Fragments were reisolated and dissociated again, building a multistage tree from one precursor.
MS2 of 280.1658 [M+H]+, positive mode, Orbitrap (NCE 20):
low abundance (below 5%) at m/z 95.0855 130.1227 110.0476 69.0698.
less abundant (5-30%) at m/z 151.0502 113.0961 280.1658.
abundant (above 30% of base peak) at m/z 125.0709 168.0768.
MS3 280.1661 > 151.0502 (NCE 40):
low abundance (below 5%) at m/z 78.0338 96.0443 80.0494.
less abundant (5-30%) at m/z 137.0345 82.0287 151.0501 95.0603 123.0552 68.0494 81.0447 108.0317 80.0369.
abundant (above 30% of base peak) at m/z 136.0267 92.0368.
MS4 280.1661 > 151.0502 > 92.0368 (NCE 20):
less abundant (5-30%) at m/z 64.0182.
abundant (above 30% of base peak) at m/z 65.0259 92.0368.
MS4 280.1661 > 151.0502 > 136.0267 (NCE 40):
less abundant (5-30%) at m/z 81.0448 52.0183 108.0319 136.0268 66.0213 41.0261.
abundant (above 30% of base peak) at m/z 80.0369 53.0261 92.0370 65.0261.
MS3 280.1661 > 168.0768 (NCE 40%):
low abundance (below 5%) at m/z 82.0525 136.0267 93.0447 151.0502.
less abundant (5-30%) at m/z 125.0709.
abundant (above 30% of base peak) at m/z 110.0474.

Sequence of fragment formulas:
C14H22N3O3+ -(C7H15NO)-> C7H7N2O2+ -(C2H3O2)-> C5H4N2+
C14H22N3O3+ -(C7H15NO)-> C7H7N2O2+ -(CH3)-> C6H4N2O2+
C14H22N3O3+ -(C7H12O)-> C7H10N3O2+
1. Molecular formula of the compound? C14H21N3O3
2. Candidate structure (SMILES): CCC1(NC(=O)Nc2cccnc2OC)CCOCC1
3. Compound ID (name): 3-(4-ethyloxan-4-yl)-1-(2-methoxypyridin-3-yl)urea
